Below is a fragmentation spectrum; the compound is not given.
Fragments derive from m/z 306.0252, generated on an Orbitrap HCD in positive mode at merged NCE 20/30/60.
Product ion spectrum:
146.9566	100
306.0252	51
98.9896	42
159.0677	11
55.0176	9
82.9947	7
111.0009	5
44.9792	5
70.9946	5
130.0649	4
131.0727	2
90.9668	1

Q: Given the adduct [M+H]+, what is the neutral mass? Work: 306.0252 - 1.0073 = 305.0179 Da.
Q: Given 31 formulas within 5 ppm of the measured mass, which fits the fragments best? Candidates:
C14H11NO3S2 -0.4 ppm, 97%
C6H13ClFN5O2S2 -1.3 ppm, 97%
C7H17ClN3O2PS2 -3.0 ppm, 97%
C8H12N5O2PS2 +3.0 ppm, 100%
C11H12FNO4S2 -4.1 ppm, 97%
Fragment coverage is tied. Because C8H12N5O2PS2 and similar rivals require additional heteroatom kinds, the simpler C14H11NO3S2 is chosen (-0.4 ppm; RDBE 10).
The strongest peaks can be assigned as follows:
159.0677 C10H9NO+, loss of C4H3O2S2
146.9566 C4H3O2S2+, loss of C10H9NO
130.0649 C9H8N+, loss of C5H4O3S2
82.9947 C4H3S+, loss of C10H9NO3S
The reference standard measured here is 4-methyl-1-(2-thienylsulfonyl)-2(1H)-quinolinone, C14H11NO3S2, Cc1cc(=O)n(S(=O)(=O)c2cccs2)c2ccccc12.
